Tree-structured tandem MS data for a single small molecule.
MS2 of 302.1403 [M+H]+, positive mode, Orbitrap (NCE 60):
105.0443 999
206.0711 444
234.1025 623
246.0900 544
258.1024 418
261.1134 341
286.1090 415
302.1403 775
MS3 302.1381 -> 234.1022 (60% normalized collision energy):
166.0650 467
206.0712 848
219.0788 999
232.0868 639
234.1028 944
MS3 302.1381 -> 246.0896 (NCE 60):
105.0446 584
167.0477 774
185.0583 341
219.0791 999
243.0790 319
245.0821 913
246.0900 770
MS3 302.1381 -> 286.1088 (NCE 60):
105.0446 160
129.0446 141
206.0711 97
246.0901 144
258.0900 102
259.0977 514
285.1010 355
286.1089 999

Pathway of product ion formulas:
C18H16N5+ -(CH4)-> C17H12N5+
1. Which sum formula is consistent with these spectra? C18H15N5
2. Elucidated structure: Cc1cc(C)n(-c2nc(-c3cccnc3)nc3ccccc23)n1
